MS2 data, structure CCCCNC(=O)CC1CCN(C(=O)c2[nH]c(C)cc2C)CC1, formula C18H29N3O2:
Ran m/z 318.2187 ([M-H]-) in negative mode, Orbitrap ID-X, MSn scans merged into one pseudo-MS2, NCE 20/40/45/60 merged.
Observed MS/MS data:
41.998 570 CNO-
68.050 29 C4H6N-
94.066 150 C6H8N-
114.092 37 C6H12NO-
119.061 93 C7H7N2-
137.072 696 C7H9N2O-
168.139 57 C10H18NO-
197.166 999 C11H21N2O-
318.218 775 C18H28N3O2-
